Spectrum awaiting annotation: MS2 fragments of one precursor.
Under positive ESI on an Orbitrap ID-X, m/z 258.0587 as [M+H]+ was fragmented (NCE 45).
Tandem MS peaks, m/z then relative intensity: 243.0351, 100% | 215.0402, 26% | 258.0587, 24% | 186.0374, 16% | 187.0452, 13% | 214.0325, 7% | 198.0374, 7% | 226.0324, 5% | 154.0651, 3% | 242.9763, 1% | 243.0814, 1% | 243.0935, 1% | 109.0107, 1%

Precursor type [M+H]+; M(neutral) = 258.0587 - 1.0073 = 257.0514 Da.
Of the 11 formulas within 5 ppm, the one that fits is C14H11NO2S (+1.5 ppm, RDBE 10).
Which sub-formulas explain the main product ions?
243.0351 C13H9NO2S+, loss of a methyl radical (CH3)
226.0324 C13H8NOS+, loss of methanol (CH4O)
215.0402 C12H9NOS+, loss of C2H3O
214.0325 C12H8NOS+, loss of C2H4O
198.0374 C12H8NS+, loss of C2H4O2
Cleaved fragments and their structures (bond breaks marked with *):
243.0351 *Oc1cc(-c2nc3ccccc3s2)ccc1O
226.0324 *c1cc(-c2nc3ccccc3s2)ccc1O
Chemical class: Methoxyphenols
Hence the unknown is COc1cc(-c2nc3ccccc3s2)ccc1O, corresponding to C14H11NO2S.
